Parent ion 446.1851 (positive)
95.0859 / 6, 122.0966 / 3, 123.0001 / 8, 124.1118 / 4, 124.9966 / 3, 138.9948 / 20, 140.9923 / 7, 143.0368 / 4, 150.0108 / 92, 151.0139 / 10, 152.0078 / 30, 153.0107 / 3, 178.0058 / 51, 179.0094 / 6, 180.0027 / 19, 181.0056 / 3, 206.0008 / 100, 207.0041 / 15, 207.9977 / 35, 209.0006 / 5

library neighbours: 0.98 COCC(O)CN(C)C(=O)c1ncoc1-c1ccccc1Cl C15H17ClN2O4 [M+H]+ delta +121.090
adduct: [M+H]+
formula: C23H28ClN3O4
fragments: 206.0008 C10H5ClNO2+, 178.0058 C9H5ClNO+, 150.0108 C8H5ClN+
smiles: CC(C)(C)OC(=O)NC1CCCC2CN(C(=O)c3ncoc3-c3ccccc3Cl)CC21
instrument: Bruker timsTOF Pro 2
collision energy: 60 eV
ccs: 199.4
